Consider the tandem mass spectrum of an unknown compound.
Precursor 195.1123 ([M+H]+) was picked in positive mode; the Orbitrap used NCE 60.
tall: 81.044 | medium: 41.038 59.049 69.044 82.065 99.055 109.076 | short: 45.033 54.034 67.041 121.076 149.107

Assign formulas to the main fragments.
149.107 C9H13N2+, 109.076 C6H9N2+, 81.044 C4H5N2+, 69.044 C3H5N2+, 59.049 C3H7O+, 41.038 C3H5+
Annotate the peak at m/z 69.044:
C3H5N2+
Which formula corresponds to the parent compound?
C10H14N2O2
What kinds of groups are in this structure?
carboxylic acid; pyrazole
2D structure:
CC(C)(C(=O)O)n1ccc(C2CC2)n1
